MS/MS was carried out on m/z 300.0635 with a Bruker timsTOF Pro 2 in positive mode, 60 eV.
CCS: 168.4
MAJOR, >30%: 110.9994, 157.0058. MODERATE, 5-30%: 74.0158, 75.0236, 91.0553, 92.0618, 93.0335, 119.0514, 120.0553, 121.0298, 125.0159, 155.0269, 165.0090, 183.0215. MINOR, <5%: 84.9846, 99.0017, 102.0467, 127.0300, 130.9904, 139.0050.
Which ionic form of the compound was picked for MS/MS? [M+H]+. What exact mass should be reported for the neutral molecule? 299.0561. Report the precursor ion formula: C13H15ClNO5+. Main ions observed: 183.0215 C9H8ClO2+; 165.0090 C9H6ClO+; 157.0058 C7H6ClO2+; 121.0298 C7H5O2+; 110.9994 C6H4Cl+; 92.0618 C7H8+; 91.0553 C7H7+; 75.0236 C6H3+. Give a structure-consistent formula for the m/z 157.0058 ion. C7H6ClO2+. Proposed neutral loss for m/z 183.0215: C4H7NO3. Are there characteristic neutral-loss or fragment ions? 125.0159 = chlorobenzyl; 91.0553 = benzyl/tropylium. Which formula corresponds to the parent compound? C13H14ClNO5. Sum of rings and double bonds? 7. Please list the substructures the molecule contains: carboxylic acid; amide; benzene ring; aryl chloride. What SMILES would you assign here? CN(CC(=O)O)C(=O)Cc1cc(Cl)c2c(c1)OCCO2.
